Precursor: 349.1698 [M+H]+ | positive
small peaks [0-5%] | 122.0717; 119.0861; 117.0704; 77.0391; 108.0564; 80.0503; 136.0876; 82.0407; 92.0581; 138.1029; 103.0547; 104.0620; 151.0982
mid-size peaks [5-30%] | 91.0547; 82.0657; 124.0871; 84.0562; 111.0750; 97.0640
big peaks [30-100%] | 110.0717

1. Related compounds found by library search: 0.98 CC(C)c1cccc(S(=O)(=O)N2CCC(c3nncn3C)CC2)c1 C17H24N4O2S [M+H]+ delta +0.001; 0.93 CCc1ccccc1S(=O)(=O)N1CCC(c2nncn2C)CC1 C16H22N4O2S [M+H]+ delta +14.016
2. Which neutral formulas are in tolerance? C17H24N4O2S (+1.5 ppm), C12H19F3N8O (-2.5 ppm), C11H24ClF3N6O (-7.7 ppm); 57 CHNOPSFCl formulas within 10 ppm
3. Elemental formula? C17H24N4O2S
4. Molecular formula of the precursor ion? C17H25N4O2S+
5. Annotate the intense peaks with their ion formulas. 124.0871 C6H10N3+; 122.0717 C6H8N3+; 110.0717 C5H8N3+; 91.0547 C7H7+; 84.0562 C3H6N3+; 82.0657 C5H8N+
6. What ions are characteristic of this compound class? 91.0547 = benzyl/tropylium
7. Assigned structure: CCCc1ccc(S(=O)(=O)N2CCC(c3nncn3C)CC2)cc1
8. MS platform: Bruker timsTOF Pro 2
9. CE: 60 eV
10. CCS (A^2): 186.2
